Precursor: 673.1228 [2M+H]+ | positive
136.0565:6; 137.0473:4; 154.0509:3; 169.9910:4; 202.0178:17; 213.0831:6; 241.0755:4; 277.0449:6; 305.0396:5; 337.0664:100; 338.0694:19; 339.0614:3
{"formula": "C15H13FN2O4S", "precursor_ion": "C30H27F2N4O8S2+", "rdbe": "10", "smiles": "COC(=O)c1ccc(S(=O)(=O)N2CCc3c(F)cccc32)cn1", "name": "methyl 5-[(4-fluoro-2,3-dihydro-1H-indol-1-yl)sulfonyl]pyridine-2-carboxylate", "instrument": "Bruker timsTOF Pro 2", "collision_energy": "stepped 20/40/60 eV", "ccs": "235.8"}
